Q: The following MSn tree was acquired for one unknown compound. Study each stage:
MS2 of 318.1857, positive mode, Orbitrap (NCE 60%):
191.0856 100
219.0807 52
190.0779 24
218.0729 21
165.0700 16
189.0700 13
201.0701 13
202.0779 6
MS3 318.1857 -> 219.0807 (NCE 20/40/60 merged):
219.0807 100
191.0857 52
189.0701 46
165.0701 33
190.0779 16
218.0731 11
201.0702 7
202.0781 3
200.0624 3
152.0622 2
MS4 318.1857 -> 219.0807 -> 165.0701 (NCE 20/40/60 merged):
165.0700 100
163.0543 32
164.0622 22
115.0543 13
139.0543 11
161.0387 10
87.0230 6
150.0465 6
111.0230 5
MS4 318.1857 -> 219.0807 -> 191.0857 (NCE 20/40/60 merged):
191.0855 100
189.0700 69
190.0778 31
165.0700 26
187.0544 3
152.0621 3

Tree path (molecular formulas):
C22H24NO+ -(C6H13N)-> C16H11O+ -(C3H2O)-> C13H9+
C22H24NO+ -(C6H13N)-> C16H11O+ -(CO)-> C15H11+
Q: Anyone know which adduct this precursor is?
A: [M+H]+
Q: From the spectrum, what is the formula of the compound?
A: C22H23NO
Q: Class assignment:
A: Benzenoids > Indanes > Indanones
Q: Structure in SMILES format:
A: O=C1C(=Cc2ccccc2)C(NC2CCCCC2)c2ccccc21
Q: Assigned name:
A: (E/Z)-BCI
